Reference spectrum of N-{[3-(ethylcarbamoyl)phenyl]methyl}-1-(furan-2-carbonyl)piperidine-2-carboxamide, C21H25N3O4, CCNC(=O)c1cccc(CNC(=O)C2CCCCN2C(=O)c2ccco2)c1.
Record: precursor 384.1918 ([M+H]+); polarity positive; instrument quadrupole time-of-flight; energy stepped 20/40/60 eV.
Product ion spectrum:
mz=95.013 | intensity=90 | ion=C5H3O2+
mz=178.087 | intensity=100 | ion=C10H12NO2+
mz=206.082 | intensity=75 | ion=C11H12NO3+
